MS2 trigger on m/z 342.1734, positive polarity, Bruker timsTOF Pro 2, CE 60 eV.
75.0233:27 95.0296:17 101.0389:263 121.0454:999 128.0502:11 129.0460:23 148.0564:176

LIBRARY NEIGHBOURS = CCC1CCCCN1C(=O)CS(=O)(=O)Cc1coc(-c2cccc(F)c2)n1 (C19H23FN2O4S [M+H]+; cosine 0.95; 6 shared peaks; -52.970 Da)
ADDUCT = [M+H]+
FORMULA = C18H20FN5O
FRAGMENTS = 148.0564 C9H7FN+
GROUPS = tertiary amine, benzene ring, piperidine, aryl fluoride
SMILES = o1cc(CN2CCCCC2Cn2cncn2)nc1-c1cccc(F)c1
